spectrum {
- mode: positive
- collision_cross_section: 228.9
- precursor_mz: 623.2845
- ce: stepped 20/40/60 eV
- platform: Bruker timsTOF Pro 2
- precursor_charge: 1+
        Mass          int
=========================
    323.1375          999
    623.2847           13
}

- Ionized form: [2M+Na]+
- What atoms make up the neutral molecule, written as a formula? C17H20N2O3
- What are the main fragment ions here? 323.1375 C17H20N2NaO3+
- double_bond_equivalents: 9
